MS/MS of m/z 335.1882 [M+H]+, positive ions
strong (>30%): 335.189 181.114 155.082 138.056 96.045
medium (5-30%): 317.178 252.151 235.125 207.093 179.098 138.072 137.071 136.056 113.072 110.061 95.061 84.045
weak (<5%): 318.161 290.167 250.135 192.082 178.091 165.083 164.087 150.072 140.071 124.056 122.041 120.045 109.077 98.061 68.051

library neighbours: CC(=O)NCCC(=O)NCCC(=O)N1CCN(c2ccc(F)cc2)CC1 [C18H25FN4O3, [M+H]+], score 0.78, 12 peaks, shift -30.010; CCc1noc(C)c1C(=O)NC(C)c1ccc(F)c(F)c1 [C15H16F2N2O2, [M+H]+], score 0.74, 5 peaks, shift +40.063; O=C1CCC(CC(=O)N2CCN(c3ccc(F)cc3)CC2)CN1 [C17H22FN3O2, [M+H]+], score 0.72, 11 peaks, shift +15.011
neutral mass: 334.1805
formula: C17H23FN4O2
precursor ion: C17H24FN4O2+
neutral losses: H2O (water) to 317.178
smiles: NC1(C(=O)NCCC(=O)N2CCN(c3ccc(F)cc3)CC2)CC1
name: 1-amino-N-{3-[4-(4-fluorophenyl)piperazin-1-yl]-3-oxopropyl}cyclopropane-1-carboxamide
instrument: Bruker timsTOF Pro 2
collision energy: stepped 20/40/60 eV
ccs: 184.6
